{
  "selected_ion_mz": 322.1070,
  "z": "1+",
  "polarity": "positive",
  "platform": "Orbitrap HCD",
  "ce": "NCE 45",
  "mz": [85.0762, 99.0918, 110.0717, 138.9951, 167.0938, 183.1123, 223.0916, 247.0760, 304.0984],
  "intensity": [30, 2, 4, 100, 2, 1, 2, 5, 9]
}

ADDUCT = [M+H]+
FORMULA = C14H16ClN5O2
SMILES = COc1nc(CNC(=O)c2ccccc2Cl)nc(N(C)C)n1
